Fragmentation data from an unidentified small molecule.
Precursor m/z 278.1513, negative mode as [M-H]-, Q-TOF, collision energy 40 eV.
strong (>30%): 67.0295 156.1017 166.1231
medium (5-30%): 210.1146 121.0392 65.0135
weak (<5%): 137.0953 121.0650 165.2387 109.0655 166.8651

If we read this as [M-H]-, the neutral should be 278.1513 + 1.0073 = 279.1586 Da.
Formula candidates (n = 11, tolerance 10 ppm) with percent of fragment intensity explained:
C14H21N3O3 +1.0 ppm, 91%
C11H22FN3O4 -3.1 ppm, 92%
C8H22N7O2P +4.7 ppm, 88%
C12H26NO4P -4.9 ppm, 92%
Tied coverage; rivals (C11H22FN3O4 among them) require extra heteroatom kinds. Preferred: C14H21N3O3, +1.0 ppm, RDBE 6.
Main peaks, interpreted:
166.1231 C10H16NO-, loss of C4H4N2O2
156.1017 C8H14NO2-, loss of C6H6N2O
121.0392 C6H5N2O-, loss of C8H15NO2
67.0295 C3H3N2-, loss of C11H17NO3
65.0135 C3HN2-, loss of C11H19NO3
The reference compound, O=C(O)CC1CCCN(C(=O)CCn2cccn2)CC1, has the formula C14H21N3O3.
